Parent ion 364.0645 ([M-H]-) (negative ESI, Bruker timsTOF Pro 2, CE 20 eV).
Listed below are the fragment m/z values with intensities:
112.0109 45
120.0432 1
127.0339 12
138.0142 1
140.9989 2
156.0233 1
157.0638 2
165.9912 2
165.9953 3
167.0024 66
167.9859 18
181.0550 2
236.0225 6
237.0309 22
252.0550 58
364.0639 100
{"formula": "C15H16ClN5O2S", "smiles": "C(=O)(CN(C)c1nn2cc(C)nc2s1)Nc1cc(Cl)ccc1OC"}
